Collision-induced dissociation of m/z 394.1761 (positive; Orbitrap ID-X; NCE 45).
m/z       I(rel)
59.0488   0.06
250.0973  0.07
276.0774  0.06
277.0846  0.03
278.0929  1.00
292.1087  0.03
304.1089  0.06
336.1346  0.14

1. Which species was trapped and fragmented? [M+H]+
2. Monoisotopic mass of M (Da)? 393.1689
3. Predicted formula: C22H23N3O4
4. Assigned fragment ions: 336.1346 C19H18N3O3+, 278.0929 C16H12N3O2+, 250.0973 C15H12N3O+
5. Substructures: methoxy; aniline nitrogen; benzene ring; pyrimidine; alkyne
6. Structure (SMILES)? C(COC)Oc1cc2ncnc(Nc3cccc(C#C)c3)c2cc1OCCOC
7. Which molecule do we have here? Erlotinib
